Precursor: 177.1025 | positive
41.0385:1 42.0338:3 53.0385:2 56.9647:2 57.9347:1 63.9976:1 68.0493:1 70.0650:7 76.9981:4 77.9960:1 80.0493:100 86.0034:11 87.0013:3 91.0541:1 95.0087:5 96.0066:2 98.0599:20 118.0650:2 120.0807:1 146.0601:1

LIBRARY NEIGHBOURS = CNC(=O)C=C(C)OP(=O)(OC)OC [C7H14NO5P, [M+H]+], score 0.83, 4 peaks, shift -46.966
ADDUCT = [M+H]+
FORMULA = C10H12N2O
FRAGMENTS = 98.0599 C5H8NO+; 80.0493 C5H6N+; 70.0650 C4H8N+
DIAGNOSTIC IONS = 70.0650 = pyrrolinium (proline/pyrrolidine immonium)
CLASS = Pyrrolidinylpyridines
SMILES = CN1C(=O)CCC1c1cccnc1
NAME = cotinine
REPORTED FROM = Nicotiana tabacum, Nicotiana alata
INSTRUMENT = Orbitrap ID-X
COLLISION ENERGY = NCE 60
